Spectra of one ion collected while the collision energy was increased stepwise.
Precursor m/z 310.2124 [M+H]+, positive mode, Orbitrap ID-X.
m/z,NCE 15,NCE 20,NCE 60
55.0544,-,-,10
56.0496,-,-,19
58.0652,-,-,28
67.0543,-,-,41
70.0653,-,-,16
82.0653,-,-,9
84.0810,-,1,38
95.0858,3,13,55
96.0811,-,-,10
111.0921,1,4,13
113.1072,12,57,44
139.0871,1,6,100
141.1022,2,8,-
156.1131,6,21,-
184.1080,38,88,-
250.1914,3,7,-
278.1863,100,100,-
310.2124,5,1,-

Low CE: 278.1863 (C15H24N3O2+) most intense. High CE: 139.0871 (C7H11N2O+) most intense.
Q: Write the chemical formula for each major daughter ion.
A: 278.1863 C15H24N3O2+, 184.1080 C8H14N3O2+, 156.1131 C7H14N3O+, 139.0871 C7H11N2O+, 113.1072 C6H13N2+, 111.0921 C6H11N2+, 95.0858 C7H11+, 84.0810 C5H10N+
Q: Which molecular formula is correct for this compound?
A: C16H27N3O3
Q: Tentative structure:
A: C1CC1N1CCN(C(=O)NCC2(OC)CCCCC2)CC1=O
